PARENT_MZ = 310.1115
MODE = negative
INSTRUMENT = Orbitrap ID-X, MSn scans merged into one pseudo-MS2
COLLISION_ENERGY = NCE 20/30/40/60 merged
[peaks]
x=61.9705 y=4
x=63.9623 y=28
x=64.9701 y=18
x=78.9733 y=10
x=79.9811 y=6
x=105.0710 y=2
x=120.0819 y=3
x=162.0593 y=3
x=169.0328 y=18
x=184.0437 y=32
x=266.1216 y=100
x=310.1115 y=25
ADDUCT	[M-H]-
FORMULA	C15H21NO4S
SMILES	Cc1ccc(C)c(S(=O)(=O)N2CCCC2CCC(=O)O)c1
